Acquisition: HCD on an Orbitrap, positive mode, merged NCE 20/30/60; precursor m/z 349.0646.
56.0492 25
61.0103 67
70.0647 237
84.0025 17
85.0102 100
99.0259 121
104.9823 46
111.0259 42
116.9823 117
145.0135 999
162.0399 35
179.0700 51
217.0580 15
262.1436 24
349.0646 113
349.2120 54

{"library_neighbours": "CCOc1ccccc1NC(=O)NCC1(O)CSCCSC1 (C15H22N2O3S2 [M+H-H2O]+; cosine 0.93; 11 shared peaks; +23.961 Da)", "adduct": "[M+H-H2O]+", "formula": "C14H17F3N2O2S2", "groups": "alcohol; urea; thioether; benzene ring; trifluoromethyl", "smiles": "C1(O)(CNC(=O)Nc2ccc(C(F)(F)F)cc2)CSCCSC1", "name": "1-[(6-Hydroxy-1,4-dithiepan-6-yl)methyl]-3-[4-(trifluoromethyl)phenyl]urea"}
